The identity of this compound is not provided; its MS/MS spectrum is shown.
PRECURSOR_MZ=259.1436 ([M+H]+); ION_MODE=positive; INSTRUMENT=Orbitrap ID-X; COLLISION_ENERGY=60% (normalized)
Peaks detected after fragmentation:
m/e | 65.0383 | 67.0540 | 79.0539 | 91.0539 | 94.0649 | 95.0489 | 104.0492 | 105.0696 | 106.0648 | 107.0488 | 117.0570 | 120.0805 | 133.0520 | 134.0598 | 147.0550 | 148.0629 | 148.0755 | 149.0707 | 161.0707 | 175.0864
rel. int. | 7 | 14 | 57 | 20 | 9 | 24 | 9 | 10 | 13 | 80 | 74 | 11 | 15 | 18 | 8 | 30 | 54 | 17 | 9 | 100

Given [M+H]+, one obtains M = 259.1436 - 1.0073 = 258.1363 Da.
For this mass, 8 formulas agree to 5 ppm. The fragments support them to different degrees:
C10H19ClN6 +1.4 ppm, 43%
C15H18N2O2 -2.0 ppm, 100%
C6H20FN6O2P -2.4 ppm, 59%
C8H15FN8O +4.0 ppm, 99%
C8H18N8S -4.6 ppm, 39%
Scoring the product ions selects C15H18N2O2 (mass error -2.0 ppm, RDBE 8).
Peak-by-peak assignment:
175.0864 C10H11N2O+, loss of C5H8O
148.0629 C8H8N2O+, loss of C7H11O
107.0488 C7H7O+, loss of C8H12N2O
95.0489 C6H7O+, loss of C9H12N2O
79.0539 C6H7+, loss of C9H12N2O2
Give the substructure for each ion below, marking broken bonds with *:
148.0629 *N(*)c1nc2cccc(C)c2o1
Assigned: 8-(7-methyl-1,3-benzoxazol-2-yl)-5-oxa-8-azaspiro[2.6]nonane / C15H18N2O2 / Cc1cccc2nc(N3CCOCC4(CC4)C3)oc12
